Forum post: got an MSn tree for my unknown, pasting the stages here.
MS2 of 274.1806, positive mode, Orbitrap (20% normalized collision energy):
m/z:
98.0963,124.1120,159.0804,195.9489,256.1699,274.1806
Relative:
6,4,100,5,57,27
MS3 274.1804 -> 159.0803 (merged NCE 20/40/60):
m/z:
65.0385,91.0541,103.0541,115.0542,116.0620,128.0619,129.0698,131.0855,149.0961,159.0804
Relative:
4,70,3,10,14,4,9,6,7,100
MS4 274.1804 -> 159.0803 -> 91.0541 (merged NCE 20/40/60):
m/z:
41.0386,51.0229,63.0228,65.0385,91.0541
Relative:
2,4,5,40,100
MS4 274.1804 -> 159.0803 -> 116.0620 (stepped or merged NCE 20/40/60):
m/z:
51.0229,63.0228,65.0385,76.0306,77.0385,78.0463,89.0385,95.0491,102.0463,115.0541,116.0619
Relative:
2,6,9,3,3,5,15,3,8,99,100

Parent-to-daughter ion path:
C17H24NO2+ -(C6H13NO)-> C11H11O+ -(C4H4O)-> C7H7+
C17H24NO2+ -(C6H13NO)-> C11H11O+ -(C2H3O)-> C9H8+
ADDUCT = [M+H]+
FORMULA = C17H23NO2
SMILES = CC1(O)CCCN(C(=O)c2ccc3c(c2)CCCC3)C1
